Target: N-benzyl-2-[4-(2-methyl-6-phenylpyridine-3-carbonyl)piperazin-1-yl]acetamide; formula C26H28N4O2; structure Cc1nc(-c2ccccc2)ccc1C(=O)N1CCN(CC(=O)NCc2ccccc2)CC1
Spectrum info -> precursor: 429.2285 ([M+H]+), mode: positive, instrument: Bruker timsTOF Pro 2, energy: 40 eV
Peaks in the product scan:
peak 196.076 / 100 <C13H10NO+>
peak 168.081 / 21 <C12H10N+>
peak 198.092 / 14 <C13H12NO+>
peak 310.156 / 5 <C18H20N3O2+>
peak 141.070 / 3
